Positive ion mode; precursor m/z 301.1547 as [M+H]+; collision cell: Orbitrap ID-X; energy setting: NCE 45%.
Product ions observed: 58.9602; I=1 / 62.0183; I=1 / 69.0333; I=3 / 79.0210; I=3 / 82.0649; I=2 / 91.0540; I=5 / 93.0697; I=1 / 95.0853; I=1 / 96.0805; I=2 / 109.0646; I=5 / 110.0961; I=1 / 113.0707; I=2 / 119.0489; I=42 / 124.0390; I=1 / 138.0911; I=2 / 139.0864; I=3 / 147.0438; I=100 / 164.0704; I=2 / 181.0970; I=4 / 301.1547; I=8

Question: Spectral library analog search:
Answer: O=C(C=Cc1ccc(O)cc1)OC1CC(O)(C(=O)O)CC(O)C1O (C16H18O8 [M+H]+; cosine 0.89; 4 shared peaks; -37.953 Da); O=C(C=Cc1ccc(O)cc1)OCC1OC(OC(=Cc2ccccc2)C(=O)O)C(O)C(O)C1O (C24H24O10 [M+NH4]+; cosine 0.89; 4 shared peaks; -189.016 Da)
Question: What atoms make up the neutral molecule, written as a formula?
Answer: C17H20N2O3
Question: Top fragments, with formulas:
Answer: 147.0438 C9H7O2+, 119.0489 C8H7O+, 109.0646 C7H9O+
Question: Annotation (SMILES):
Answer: O=C1CC2(CCN(C(=O)c3ccc4c(c3)COC4)CC2)CN1
